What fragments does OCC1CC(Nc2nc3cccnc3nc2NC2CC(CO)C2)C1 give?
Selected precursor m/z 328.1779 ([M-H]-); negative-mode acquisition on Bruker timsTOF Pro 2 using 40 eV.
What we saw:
159.067 3 C8H7N4-
160.063 3 C7H6N5-
169.052 7 C9H5N4-
170.047 100 C8H4N5-
184.063 9 C9H6N5-
186.079 21 C9H8N5-
197.072 17
212.095 38 C11H10N5-
214.109 4 C11H12N5-
240.126 18 C13H14N5-
255.114 6
270.136 29 C14H16N5O-
Ion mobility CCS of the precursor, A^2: 184.2
